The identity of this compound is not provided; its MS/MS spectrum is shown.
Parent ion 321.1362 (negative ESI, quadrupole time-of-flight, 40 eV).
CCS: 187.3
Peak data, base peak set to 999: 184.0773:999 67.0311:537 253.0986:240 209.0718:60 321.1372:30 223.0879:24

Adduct [M-H]- -> M = 321.1362 + 1.0073 = 322.1435 Da
Mass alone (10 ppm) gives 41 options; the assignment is C18H18N4O2, error +1.6 ppm, RDBE 12.
Proposed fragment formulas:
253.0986 C15H13N2O2-, loss of C3H4N2
209.0718 C13H9N2O-, loss of C5H8N2O
184.0773 C12H10NO-, loss of C6H7N3O
67.0311 C3H3N2-, loss of C15H14N2O2
Pretty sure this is n1(CCNC(=O)c2ccc(-c3cccc(C)c3)[nH]c2=O)ccnc1 - formula checks out as C18H18N4O2.
